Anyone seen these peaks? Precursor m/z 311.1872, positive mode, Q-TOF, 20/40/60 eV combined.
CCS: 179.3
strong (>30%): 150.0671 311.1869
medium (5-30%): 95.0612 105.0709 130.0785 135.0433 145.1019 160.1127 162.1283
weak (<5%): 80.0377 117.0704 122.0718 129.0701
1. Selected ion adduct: [M+H]+
2. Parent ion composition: C18H23N4O+
3. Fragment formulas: 162.1283 C11H16N+, 160.1127 C11H14N+, 150.0671 C7H8N3O+, 145.1019 C11H13+, 135.0433 C6H5N3O+, 130.0785 C10H10+, 105.0709 C8H9+, 95.0612 C5H7N2+
4. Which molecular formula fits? C18H22N4O
5. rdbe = 10
6. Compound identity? N-(2-ethylpyrimidin-5-yl)-2-(3-methylphenyl)pyrrolidine-1-carboxamide
7. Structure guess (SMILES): CCc1ncc(NC(=O)N2CCCC2c2cccc(C)c2)cn1
